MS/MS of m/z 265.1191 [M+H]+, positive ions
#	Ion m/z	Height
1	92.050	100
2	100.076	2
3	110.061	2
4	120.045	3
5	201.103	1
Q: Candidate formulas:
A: C10H17FN2O5 (-1.2 ppm), C16H15F3 (-2.9 ppm), C13H16N2O4 (+3.1 ppm), C11H21FN2S2 (-4.5 ppm), C8H16F4N2O3 (+8.0 ppm); 18 CHNOPSFCl formulas within 10 ppm
Q: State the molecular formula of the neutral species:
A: C13H16N2O4
Q: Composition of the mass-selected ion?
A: C13H17N2O4+
Q: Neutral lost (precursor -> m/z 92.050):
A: C7H11NO4
Q: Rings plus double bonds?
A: 7
Q: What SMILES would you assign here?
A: COC1(C(=O)O)CCN(C(=O)c2cccc(C)n2)C1
Q: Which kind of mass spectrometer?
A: Bruker timsTOF Pro 2
Q: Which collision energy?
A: 40 eV
Q: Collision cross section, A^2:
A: 158.5
